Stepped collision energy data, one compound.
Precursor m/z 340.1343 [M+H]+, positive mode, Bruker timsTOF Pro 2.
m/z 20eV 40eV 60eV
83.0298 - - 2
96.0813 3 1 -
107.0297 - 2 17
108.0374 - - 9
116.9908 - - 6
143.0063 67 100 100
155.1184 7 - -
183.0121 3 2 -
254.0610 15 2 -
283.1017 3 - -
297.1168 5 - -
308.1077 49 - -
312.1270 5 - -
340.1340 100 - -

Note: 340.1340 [C15H20ClFN5O+] is the top peak at low CE, replaced by 143.0063 [C7H5ClF+] once the energy is high.
Question: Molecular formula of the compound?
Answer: C15H19ClFN5O
Question: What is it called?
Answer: 1-{1-[(3-chloro-4-fluorophenyl)methyl]-1H-1,2,3,4-tetrazol-5-yl}-3-(methoxymethyl)piperidine
Question: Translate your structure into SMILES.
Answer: c1(Cn2nnnc2N2CCCC(COC)C2)ccc(F)c(Cl)c1
